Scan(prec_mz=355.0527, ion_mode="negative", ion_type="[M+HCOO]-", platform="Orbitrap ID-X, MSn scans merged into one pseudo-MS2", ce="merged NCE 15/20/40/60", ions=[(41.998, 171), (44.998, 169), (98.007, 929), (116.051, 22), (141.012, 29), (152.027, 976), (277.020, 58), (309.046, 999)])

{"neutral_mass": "310.0543", "candidate_formulas": "C14H15ClN2O2S (+0.7 ppm), C7H15ClN8S2 (-1.5 ppm), C10H18Cl2F2O4 (-1.7 ppm); 41 CHNOPSFCl formulas within 5 ppm", "formula": "C14H15ClN2O2S", "diagnostic_ions": "41.998 = cyanate", "smiles": "COC(CNC(=O)Nc1cccs1)c1ccccc1Cl"}
